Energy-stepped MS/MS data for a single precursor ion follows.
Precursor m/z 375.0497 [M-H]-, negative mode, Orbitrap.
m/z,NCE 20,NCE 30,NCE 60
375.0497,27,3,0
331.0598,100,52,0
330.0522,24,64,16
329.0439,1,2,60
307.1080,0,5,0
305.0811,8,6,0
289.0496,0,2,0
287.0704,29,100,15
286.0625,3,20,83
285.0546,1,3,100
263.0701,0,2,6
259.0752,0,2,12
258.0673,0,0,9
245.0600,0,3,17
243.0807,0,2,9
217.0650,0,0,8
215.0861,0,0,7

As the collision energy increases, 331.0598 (C20H11O5-) gives way to 285.0546 (C19H9O3-) as the dominant ion.
Question: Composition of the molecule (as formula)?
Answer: C21H12O7
Question: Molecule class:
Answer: Organoheterocyclic compounds > Benzopyrans > 1-benzopyrans
Question: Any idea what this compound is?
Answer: 6-Carboxyfluorescein
Question: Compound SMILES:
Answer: O=C(O)c1ccc2c(c1)C1(OC2=O)c2ccc(O)cc2Oc2cc(O)ccc21
